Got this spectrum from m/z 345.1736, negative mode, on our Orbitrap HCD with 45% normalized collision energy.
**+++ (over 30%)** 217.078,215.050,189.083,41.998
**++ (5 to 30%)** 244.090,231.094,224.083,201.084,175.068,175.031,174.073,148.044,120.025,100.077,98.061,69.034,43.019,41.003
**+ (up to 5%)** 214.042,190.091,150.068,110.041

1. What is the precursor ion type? [M-H]-
2. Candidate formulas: C19H27N2O2P (-0.4 ppm), C18H23FN4O2 (+1.1 ppm), C14H28F2O7 (+1.6 ppm), C15H24F2N4O3 (-2.2 ppm), C18H31FOS2 (+2.4 ppm); 21 CHNOPSFCl formulas within 5 ppm
3. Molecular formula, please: C18H23FN4O2
4. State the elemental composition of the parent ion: C18H22FN4O2-
5. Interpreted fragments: 244.090 C13H11FN3O-, 217.078 C12H10FN2O-, 189.083 C11H10FN2-, 174.073 C11H9FN-, 100.077 C5H10NO-, 98.061 C5H8NO-, 69.034 C4H5O-, 41.998 CNO-
6. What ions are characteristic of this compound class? 41.998 = cyanate
7. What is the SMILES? C1(O)CCN(C(=O)Nc2cnn(-c3cccc(F)c3)c2CCC)CC1
